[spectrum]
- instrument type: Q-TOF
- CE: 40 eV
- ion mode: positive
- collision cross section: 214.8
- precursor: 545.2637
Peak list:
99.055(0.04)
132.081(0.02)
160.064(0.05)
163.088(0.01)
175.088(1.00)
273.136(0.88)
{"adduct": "[2M+H]+", "neutral_mass": "272.1273", "precursor_ion": "C28H33N8O4+", "fragments": "273.136 C14H17N4O2+; 175.088 C10H11N2O+; 99.055 C4H7N2O+", "formula": "C14H16N4O2", "rdbe": "9", "groups": "lactam; aniline nitrogen; benzene ring", "smiles": "CCc1noc(CNc2cccc3c2CCNC3=O)n1"}
